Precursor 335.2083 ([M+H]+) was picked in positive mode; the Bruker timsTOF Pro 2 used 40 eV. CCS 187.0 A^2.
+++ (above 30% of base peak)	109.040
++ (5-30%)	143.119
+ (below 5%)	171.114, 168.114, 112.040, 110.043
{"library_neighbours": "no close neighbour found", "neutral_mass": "334.2005", "formula": "C17H26N4O3", "smiles": "n1(C(C)(C)C)cc(C(=O)N(CCC)C2CC(=O)N(C)C2=O)c(C)n1"}
